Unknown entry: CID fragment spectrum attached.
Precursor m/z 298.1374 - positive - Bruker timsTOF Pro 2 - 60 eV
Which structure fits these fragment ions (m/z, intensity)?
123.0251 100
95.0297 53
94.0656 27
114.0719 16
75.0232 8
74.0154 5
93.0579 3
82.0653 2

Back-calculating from [M+H]+, 298.1374 - 1.0073 yields a neutral mass of 297.1301 Da.
Mass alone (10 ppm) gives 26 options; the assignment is C14H17F2N3O2, error +4.2 ppm, RDBE 7.
Fragment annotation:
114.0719 C6H9FN+, loss of C8H9FN2O2
95.0297 C6H4F+, loss of C8H14FN3O2
94.0656 C6H8N+, loss of C8H10F2N2O2
75.0232 C6H3+, loss of C8H15F2N3O2
These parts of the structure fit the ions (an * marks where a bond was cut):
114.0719 *CC1CC(F)CN1C*
95.0297 *c1ccccc1F
75.0232 *c1ccccc1*
It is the C14H17F2N3O2 compound drawn as NC(=O)CN1CC(F)CC1CNC(=O)c1ccccc1F.
